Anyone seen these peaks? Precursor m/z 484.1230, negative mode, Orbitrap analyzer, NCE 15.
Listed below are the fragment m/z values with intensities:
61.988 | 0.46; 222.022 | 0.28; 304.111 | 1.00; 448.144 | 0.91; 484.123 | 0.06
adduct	[M+Cl]-
neutral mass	449.1522
fragments	448.144 C23H22N5O3S-
neutral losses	ClH (hydrogen chloride) to 448.144
formula	C23H23N5O3S
rdbe	15
smiles	CC1=C(c2ccccc2)S(=O)(=O)N=C1N1CCCN(C(=O)Nc2cccc(C#N)c2)CC1
name	N-(3-CYANOPHENYL)-4-(4-METHYL-1,1-DIOXIDO-5-PHENYL-3-ISOTHIAZOLYL)-1,4-DIAZEPANE-1-CARBOXAMIDE
